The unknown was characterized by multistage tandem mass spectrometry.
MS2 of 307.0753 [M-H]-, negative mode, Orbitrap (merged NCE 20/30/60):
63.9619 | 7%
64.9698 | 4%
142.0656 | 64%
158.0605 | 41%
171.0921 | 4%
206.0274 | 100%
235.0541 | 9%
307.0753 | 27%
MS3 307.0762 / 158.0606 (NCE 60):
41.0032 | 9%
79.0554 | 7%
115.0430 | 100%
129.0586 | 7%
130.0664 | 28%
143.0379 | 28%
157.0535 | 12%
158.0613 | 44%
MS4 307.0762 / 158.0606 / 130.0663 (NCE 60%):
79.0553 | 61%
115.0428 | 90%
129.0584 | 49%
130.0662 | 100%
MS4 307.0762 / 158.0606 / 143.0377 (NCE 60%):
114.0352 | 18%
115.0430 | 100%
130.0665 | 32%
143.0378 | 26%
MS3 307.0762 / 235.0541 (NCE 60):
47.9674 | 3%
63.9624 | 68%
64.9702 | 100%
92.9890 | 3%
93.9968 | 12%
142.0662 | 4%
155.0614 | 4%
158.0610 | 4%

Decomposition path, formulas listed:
C14H15N2O4S-, minus C3H4O2 gives C11H11N2O2S-
Q: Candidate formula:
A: C14H16N2O4S
Q: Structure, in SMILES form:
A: Cc1cc(S(=O)(=O)N(C)C(C)C(=O)O)c2ncccc2c1
